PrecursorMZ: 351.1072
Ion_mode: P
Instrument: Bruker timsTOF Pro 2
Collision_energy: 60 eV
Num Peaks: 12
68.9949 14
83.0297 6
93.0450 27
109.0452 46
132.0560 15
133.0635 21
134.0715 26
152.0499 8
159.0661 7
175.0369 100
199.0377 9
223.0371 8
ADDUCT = [M+H]+
NEUTRAL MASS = 350.0991
FORMULA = C16H13F3N4O2
FRAGMENTS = 175.0369 C8H6F3O+; 159.0661 C8H7N4+; 134.0715 C7H8N3+; 132.0560 C7H6N3+; 68.9949 CF3+
SMILES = Cc1nnc2ccc(C(=O)NCc3ccc(OC(F)(F)F)cc3)cn12
